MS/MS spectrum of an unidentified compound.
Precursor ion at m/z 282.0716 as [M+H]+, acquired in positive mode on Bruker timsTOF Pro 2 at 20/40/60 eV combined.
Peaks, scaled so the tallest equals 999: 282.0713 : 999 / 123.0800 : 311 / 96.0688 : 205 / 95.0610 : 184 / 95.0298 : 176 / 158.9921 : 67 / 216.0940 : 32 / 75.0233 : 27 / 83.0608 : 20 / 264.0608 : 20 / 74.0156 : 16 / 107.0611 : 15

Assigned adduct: [M+H]+. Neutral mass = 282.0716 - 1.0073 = 281.0643 Da.
Of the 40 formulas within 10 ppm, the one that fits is C12H12FN3O2S (+3.2 ppm, RDBE 8).
Diagnostic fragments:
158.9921 C6H4FO2S+, loss of C6H9N3
95.0298 C6H4F+, loss of C6H9N3O2S
Substructure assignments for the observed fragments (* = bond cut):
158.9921 *S(=O)(=O)c1cccc(F)c1
95.0298 *c1cccc(F)c1
The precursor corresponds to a C12H12FN3O2S species with structure Cc1cc(C)nc(NS(=O)(=O)c2cccc(F)c2)n1.
